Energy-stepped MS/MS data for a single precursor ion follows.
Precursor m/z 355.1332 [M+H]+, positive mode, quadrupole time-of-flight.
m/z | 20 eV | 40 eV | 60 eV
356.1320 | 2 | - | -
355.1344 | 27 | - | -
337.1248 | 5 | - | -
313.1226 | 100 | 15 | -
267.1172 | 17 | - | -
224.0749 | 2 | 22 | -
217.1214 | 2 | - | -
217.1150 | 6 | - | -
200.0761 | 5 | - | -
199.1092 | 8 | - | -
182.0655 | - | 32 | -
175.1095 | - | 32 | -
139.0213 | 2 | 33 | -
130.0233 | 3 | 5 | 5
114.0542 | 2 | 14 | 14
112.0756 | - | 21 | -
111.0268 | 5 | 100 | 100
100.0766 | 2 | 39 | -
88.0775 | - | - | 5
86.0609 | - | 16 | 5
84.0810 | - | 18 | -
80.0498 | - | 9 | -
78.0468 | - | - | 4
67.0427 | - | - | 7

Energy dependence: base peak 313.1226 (C14H21N2O4S+) at low CE -> 111.0268 (C6H7S+) at high CE.
{"formula": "C16H22N2O5S", "smiles": "CC(=O)N(CC(=O)O)CC1CN(C(=O)Cc2ccc(C)s2)CCO1"}
